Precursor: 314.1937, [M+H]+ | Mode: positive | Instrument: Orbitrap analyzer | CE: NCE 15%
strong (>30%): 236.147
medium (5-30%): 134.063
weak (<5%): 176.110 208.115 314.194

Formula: C19H27NOSi
Smiles: CC(C)(C)[Si](OCCCN)(c1ccccc1)c1ccccc1
